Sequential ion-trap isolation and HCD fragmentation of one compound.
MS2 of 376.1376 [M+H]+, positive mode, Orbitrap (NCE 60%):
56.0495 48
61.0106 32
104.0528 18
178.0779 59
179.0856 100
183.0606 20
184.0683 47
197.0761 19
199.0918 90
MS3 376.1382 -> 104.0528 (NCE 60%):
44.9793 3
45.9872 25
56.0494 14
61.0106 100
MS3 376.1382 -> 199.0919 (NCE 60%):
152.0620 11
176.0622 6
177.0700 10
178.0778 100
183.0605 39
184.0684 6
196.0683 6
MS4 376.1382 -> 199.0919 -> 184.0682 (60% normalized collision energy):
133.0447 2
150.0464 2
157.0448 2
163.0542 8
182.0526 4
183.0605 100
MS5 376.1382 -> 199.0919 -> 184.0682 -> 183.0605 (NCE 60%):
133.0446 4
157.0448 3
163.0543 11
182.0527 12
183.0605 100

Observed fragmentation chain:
C20H23FNO3S+ -(C16H13FO3)-> C4H10NS+
C20H23FNO3S+ -(C6H11NO3S)-> C14H12F+ -(CH3)-> C13H9F+ -(H)-> C13H8F+
From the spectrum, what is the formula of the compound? C20H22FNO3S. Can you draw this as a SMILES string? Fc1cc(C(C)C(=O)NC(CCSC)C(=O)O)ccc1-c1ccccc1. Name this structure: Flurbiprofen L-methionine.
